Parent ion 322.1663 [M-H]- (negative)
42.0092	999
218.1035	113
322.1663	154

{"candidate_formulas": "C18H29NS2 (-1.7 ppm), C18H21N5O (-3.2 ppm), C11H26N5O4P (+4.1 ppm); 11 CHNOPSFCl formulas within 5 ppm", "formula": "C18H21N5O", "smiles": "CCn1nnnc1NCc1cccc(OCc2ccc(C)cc2)c1", "instrument": "Orbitrap ID-X", "collision_energy": "NCE 20"}
